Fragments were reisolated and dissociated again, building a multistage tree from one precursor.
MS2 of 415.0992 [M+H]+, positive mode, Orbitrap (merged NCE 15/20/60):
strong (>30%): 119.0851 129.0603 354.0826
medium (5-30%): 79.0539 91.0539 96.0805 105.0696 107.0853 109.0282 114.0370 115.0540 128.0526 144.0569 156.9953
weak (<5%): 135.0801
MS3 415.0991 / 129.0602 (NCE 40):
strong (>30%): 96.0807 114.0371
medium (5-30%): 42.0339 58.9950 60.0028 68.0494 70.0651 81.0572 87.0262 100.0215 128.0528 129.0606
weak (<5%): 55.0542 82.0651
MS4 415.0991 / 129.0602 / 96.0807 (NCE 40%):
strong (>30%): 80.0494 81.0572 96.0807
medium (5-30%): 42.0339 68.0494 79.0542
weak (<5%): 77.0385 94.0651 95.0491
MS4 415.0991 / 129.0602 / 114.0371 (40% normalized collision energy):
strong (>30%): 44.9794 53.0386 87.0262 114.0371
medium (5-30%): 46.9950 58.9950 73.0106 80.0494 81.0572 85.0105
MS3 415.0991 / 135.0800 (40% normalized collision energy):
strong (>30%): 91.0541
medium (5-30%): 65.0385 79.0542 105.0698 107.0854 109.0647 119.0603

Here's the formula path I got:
C17H23N2O6S2+, minus C11H12NO6S gives C6H11NS+, minus HS gives C6H10N+
C17H23N2O6S2+, minus C11H12NO6S gives C6H11NS+, minus CH3 gives C5H8NS+
C17H23N2O6S2+, minus C8H12N2O5S2 gives C9H11O+
What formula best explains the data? C17H22N2O6S2
Can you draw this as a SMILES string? CC1(C)SCCN(S(=O)(=O)c2ccc(OCC#CCO)cc2)C1C(=O)NO
Name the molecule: Apratastat
